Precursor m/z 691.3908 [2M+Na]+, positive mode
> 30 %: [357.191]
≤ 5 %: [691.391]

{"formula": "C17H26N4O3", "precursor_ion": "C34H52N8NaO6+", "fragments": "357.191 C17H26N4NaO3+", "instrument": "Bruker timsTOF Pro 2", "collision_energy": "20 eV", "ccs": "271.4"}
